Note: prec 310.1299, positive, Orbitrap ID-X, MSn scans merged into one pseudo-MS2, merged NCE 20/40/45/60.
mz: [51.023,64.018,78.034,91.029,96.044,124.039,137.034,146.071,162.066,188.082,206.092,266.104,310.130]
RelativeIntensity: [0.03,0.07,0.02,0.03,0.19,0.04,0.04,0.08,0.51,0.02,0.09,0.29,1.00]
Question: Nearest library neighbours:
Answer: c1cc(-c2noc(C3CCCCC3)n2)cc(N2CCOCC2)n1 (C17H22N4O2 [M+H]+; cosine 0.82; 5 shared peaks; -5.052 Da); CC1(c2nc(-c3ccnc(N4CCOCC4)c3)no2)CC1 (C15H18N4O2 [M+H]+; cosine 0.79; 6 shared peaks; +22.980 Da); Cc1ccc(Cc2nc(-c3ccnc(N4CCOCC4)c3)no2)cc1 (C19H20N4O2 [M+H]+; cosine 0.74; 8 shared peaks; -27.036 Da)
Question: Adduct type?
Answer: [M+H]+
Question: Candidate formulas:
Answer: C16H15N5O2 (+0.2 ppm), C8H17ClFN9O (-0.8 ppm), C12H20FNO7 (+0.8 ppm), C13H24FNO2S2 (-2.0 ppm); 15 CHNOPSFCl formulas within 5 ppm
Question: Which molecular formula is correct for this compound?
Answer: C16H15N5O2
Question: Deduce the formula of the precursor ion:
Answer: C16H16N5O2+
Question: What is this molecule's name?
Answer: 4-{4-[5-(PYRIDIN-2-YL)-1,2,4-OXADIAZOL-3-YL]PYRIDIN-2-YL}MORPHOLINE
Question: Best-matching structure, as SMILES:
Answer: c1ccc(-c2nc(-c3ccnc(N4CCOCC4)c3)no2)nc1
